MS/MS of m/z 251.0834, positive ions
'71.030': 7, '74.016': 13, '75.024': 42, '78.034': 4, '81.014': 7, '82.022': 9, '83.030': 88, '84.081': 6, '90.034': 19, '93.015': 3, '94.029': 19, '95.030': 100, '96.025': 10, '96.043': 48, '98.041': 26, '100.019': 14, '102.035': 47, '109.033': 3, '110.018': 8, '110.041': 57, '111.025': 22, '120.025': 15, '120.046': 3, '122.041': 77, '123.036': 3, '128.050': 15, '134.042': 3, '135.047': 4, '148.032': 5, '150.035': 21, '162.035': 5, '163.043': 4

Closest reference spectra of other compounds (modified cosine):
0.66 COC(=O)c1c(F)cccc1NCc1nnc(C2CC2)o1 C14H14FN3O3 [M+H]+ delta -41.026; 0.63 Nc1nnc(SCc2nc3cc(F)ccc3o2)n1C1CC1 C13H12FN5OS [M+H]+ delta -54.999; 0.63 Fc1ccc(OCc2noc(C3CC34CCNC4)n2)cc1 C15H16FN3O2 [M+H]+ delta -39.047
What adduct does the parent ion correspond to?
[M+H]+
Give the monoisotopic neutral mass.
250.0754
Possible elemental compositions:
C14H15ClO2 (+0.3 ppm), C7H14F4N2OS (-0.7 ppm), C9H12F2N2O4 (-1.6 ppm), C12H11FN2O3 (+3.0 ppm), C8H15F4O2P (+6.2 ppm); 22 CHNOPSFCl formulas within 10 ppm
Candidate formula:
C12H11FN2O3
Enter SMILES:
Cc1cc(CC(=O)Nc2cc(F)ccc2O)no1
Which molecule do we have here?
N-(5-fluoro-2-hydroxyphenyl)-2-(5-methyl-1,2-oxazol-3-yl)acetamide
Instrument:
Bruker timsTOF Pro 2
Energy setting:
60 eV
CCS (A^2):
155.1
